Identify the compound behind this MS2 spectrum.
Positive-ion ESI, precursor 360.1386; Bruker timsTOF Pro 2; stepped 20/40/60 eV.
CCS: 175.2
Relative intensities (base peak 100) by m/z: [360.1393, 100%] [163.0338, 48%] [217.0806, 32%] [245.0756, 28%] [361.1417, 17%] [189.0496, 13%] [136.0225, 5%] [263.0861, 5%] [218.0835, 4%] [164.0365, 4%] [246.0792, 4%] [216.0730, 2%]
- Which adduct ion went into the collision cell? [M+H]+
- Label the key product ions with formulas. 245.0756 C13H13N2OS+; 217.0806 C12H13N2S+; 163.0338 C8H7N2S+
- How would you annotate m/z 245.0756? C13H13N2OS+
- The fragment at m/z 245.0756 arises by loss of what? C5H9NO2
- Best-fit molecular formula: C18H21N3O3S
- Suggested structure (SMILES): C(=O)(O)C1CCCN1C(=O)C1CCN(c2nc3ccccc3s2)CC1
